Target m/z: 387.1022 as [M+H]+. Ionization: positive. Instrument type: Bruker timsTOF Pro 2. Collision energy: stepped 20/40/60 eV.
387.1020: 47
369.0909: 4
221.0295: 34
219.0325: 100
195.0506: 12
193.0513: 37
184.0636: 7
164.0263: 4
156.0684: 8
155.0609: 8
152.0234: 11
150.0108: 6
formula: C19H16ClFN4O2
precursor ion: C19H17ClFN4O2+
neutral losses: H2O (water) to 369.0909
smiles: CC(=O)Nc1ccc(F)c(NC(=O)c2cnn(-c3ccccc3Cl)c2C)c1
